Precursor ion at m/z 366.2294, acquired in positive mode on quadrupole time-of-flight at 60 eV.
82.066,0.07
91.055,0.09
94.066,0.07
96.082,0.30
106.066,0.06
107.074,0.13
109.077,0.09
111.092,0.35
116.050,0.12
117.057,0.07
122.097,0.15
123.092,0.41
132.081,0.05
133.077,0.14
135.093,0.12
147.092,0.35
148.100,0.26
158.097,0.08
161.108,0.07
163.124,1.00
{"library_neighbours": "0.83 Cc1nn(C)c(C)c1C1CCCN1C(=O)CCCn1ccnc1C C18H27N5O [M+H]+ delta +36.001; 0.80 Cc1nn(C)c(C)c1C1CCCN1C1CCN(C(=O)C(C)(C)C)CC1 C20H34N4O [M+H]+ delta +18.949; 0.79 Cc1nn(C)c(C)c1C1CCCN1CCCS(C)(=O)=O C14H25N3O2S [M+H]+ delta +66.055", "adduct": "[M+H]+", "neutral_mass": "365.2216", "formula": "C21H27N5O", "fragments": "163.124 C10H15N2+; 147.092 C9H11N2+; 123.092 C7H11N2+; 111.092 C6H11N2+; 96.082 C6H10N+", "smiles": "Cc1ccccc1-c1noc(C(C)N2CCCC2c2c(C)nn(C)c2C)n1"}
